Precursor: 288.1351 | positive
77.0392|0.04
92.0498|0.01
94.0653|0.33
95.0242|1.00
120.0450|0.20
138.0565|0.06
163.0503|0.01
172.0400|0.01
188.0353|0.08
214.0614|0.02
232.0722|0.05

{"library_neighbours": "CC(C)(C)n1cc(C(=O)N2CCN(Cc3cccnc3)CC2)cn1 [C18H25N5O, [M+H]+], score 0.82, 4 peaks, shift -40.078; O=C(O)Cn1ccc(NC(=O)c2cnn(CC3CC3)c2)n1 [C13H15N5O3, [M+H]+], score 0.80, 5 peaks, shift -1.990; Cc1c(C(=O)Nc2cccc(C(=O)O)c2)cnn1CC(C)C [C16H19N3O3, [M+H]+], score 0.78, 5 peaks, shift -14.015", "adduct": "[M+H]+", "formula": "C15H17N3O3", "neutral_losses": "C4H8 (butene) to 232.0722", "groups": "carboxylic acid, amide, benzene ring, pyrazole", "smiles": "CC(C)(C)n1cc(C(=O)Nc2ccc(C(=O)O)cc2)cn1", "instrument": "Bruker timsTOF Pro 2", "collision_energy": "40 eV", "ccs": "175.8"}
